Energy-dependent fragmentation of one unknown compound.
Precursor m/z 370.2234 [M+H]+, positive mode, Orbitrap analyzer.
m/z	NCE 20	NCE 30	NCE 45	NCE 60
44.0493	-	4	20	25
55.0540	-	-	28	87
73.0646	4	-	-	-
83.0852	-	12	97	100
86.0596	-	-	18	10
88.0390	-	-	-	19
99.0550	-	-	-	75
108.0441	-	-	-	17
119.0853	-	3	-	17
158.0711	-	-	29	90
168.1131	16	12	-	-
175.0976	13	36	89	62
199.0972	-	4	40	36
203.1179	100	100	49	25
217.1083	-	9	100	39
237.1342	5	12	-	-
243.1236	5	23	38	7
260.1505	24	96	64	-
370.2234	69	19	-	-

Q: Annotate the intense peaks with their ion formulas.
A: 260.1505 C13H18N5O+, 243.1236 C13H15N4O+, 217.1083 C11H13N4O+, 199.0972 C11H11N4+, 175.0976 C9H11N4+, 158.0711 C9H8N3+, 108.0441 C6H6NO+, 99.0550 C4H7N2O+
Q: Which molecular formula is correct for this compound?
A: C20H27N5O2
Q: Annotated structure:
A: C(=O)(NC(C)CC(=O)NCc1cccnc1-n1ccnc1)C1CCCCC1
